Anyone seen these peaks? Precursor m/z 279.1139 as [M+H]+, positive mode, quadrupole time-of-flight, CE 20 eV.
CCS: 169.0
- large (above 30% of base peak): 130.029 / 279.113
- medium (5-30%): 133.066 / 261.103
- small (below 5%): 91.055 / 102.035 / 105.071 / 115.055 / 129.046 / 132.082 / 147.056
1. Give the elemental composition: C17H14N2O2
2. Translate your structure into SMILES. N#Cc1ccc(C(=O)NC2(c3ccccc3)COC2)cc1
